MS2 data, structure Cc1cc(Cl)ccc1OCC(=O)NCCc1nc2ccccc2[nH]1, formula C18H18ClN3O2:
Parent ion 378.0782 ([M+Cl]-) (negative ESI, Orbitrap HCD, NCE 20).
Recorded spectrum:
**strong** 342.1012
**medium** 141.0107 198.0320
**weak** 284.0954
